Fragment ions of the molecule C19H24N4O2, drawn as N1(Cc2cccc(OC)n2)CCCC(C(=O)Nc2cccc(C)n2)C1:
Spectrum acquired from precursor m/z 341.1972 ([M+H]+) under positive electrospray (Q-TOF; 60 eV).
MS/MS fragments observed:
data = [
    (77.0394, 25.5),
    (79.0425, 13.7),
    (79.0549, 12.4),
    (92.0501, 59.2),
    (94.0658, 22.8),
    (107.0372, 24.8),
    (109.0767, 26.1),
    (121.0774, 15.2),
    (122.0606, 100.0),
    (135.0558, 6.6),
    (145.0764, 4.6),
    (147.0921, 3.7),
    (163.0878, 3.9),
    (175.0872, 13.7)
]
